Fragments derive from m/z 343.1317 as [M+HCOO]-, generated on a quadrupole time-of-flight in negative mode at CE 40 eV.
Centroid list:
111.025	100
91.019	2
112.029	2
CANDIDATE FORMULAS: C14H19FN2O4 (+2.1 ppm), C17H18N2O3 (+5.9 ppm), C22H18O (-7.6 ppm); 31 CHNOPSFCl formulas within 10 ppm
FORMULA: C14H19FN2O4
FRAGMENTS: 111.025 C6H4FO-
RDBE: 6
SMILES: O=C(NCCOc1cccc(F)c1)N1CCOC(CO)C1
